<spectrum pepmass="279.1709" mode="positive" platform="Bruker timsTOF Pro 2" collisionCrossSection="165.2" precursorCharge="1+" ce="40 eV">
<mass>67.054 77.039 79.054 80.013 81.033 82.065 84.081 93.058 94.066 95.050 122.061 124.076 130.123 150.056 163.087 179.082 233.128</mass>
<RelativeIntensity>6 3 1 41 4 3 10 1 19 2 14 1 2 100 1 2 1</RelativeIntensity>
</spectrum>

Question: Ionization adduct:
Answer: [M+H]+
Question: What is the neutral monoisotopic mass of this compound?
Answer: 278.1630
Question: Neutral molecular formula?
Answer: C15H22N2O3
Question: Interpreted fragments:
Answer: 150.056 C8H8NO2+, 122.061 C7H8NO+, 94.066 C6H8N+, 84.081 C5H10N+, 80.013 C4H2NO+
Question: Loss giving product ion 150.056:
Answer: C7H15NO
Question: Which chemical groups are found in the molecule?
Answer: amide, pyrrolidine
Question: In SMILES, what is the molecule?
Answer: CCOCC1CCN(C(=O)c2onc3c2CCCC3)C1
